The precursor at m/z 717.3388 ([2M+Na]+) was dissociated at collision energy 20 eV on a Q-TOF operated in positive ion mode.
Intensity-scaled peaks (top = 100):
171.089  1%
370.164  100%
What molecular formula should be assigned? C20H21N5O. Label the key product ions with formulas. 370.164 C20H21N5NaO+. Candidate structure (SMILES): n1c(NC(=O)N(Cc2ccccn2)C2CC2)ccn1Cc1ccccc1.
